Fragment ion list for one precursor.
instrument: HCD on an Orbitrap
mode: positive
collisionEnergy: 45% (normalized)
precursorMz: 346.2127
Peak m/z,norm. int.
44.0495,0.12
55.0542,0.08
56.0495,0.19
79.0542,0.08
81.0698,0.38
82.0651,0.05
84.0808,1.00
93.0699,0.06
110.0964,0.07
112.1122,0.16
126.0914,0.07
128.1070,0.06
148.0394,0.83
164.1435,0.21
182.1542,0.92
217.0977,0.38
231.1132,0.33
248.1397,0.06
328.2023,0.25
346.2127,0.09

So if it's [M+H]+, the molecule itself is 346.2127 - 1.0073 = 345.2054 Da.
How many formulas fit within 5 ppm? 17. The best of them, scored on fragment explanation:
C19H27N3O3 +0.5 ppm, 100%
C12H27N9OS -1.5 ppm, 84%
C16H28FN3O4 -2.8 ppm, 65%
C14H28ClN7O +3.0 ppm, 84%
C12H24FN9O2 +5.0 ppm, 72%
Of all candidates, C19H27N3O3 explains the product ions best (+0.5 ppm, RDBE 8).
Going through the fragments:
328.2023 C19H26N3O2+, loss of water (H2O)
231.1132 C13H15N2O2+, loss of C6H13NO
217.0977 C12H13N2O2+, loss of C7H15NO
182.1542 C11H20NO+, loss of C8H8N2O2
148.0394 C8H6NO2+, loss of C11H22N2O
84.0808 C5H10N+, loss of C14H18N2O3; tetrahydropyridinium (piperidine type)
81.0698 C6H9+, loss of C13H19N3O3
Structural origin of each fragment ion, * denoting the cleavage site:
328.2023 *C1CCCCC1N1CCC(NC(=O)c2cccc(C(N)=O)c2)CC1
182.1542 *C1CCN(C2CCCCC2O)CC1
148.0394 *C(=O)c1cccc(C(N)=O)c1
84.0808 *C1CCN(*)CC1
So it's c1ccc(C(=O)NC2CCN(C3CCCCC3O)CC2)cc1C(N)=O, which fits C19H27N3O3.
